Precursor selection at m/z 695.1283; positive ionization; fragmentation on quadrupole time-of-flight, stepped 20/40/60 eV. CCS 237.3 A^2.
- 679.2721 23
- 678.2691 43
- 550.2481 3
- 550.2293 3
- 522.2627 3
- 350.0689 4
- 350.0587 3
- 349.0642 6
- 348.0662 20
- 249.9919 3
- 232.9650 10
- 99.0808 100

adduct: [2M+H]+
formula: C14H18ClNO5S
smiles: CC1(NS(=O)(=O)c2cc3c(cc2Cl)OCCO3)CCCOC1
